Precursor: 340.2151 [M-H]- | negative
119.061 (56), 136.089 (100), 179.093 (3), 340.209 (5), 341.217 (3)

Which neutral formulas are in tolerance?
C19H27N5O (+2.4 ppm), C15H32FNO6 (+3.0 ppm), C18H32ClN3O (-3.0 ppm), C16H31N5OS (-7.5 ppm); 17 CHNOPSFCl formulas within 10 ppm
Which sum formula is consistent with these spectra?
C19H27N5O
What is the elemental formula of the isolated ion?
C19H26N5O-
Main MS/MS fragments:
136.089 C7H10N3-; 119.061 C7H7N2-
Anyone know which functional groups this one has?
tertiary amine, urea, benzene ring, pyrazole
Molecular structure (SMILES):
Cc1ccc(C(CNC(=O)NC2CCCc3cn[nH]c32)N(C)C)cc1
Name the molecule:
1-[2-(dimethylamino)-2-(4-methylphenyl)ethyl]-3-(4,5,6,7-tetrahydro-1H-indazol-7-yl)urea
Instrument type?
Bruker timsTOF Pro 2
Energy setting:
20/40/60 eV combined
CCS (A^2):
189.1
